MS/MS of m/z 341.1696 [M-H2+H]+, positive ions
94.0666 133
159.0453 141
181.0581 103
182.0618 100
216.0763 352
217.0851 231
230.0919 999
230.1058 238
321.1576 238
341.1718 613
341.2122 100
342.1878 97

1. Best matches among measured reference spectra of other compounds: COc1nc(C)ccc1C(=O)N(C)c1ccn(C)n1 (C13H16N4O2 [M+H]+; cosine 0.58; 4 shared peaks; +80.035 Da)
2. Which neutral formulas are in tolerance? C15H21F3N6 (0.0 ppm), C11H27ClN6O4 (-0.8 ppm), C14H25F3N2O4 (+3.9 ppm), C12H22N8O4 (+4.6 ppm); 44 CHNOPSFCl formulas within 10 ppm
3. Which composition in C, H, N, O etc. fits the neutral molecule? C15H21F3N6
4. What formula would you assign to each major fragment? 230.0919 C10H11F3N3+; 216.0763 C9H9F3N3+; 181.0581 C9H7F2N2+; 94.0666 C6H8N+
5. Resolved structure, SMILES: CCCn1ncnc1CN1CCCC(c2ncc(C(F)(F)F)[nH]2)C1
6. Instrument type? Bruker timsTOF Pro 2
7. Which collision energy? 20/40/60 eV combined
8. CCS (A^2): 183.1
